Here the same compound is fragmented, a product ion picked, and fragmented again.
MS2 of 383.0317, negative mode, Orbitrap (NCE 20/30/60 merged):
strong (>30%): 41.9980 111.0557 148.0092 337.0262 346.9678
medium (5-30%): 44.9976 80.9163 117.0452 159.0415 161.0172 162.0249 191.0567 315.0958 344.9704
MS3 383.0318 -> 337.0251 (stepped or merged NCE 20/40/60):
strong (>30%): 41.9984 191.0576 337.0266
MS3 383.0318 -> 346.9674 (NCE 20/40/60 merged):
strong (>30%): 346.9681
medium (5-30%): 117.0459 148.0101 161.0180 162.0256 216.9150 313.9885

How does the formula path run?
C15H13Cl2N4O4- -(CH2O2)-> C14H11Cl2N4O2-
1. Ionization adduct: [M+HCOO]-
2. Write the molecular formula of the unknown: C14H12Cl2N4O2
3. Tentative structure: O=C(NCCNC(=O)c1ccc(Cl)cc1Cl)c1cnccn1
